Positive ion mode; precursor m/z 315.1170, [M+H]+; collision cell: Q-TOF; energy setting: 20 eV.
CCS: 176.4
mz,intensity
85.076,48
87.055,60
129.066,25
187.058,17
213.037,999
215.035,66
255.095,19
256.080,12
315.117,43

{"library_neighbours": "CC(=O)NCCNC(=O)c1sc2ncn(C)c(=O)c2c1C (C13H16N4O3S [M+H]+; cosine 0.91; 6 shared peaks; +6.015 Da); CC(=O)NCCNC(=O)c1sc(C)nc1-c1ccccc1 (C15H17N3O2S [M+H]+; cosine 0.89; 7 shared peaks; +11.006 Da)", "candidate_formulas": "C14H16F6O (-2.6 ppm), C17H18N2O2S (+2.6 ppm), C9H23ClN6S2 (-5.4 ppm), C10H21ClFN4O2P (+7.2 ppm); 52 CHNOPSFCl formulas within 10 ppm", "formula": "C17H18N2O2S", "smiles": "CC(=O)NCCNC(=O)c1cc2c(s1)-c1ccccc1CC2", "name": "N-[2-({4H,5H-naphtho[1,2-b]thiophen-2-yl}formamido)ethyl]acetamide"}
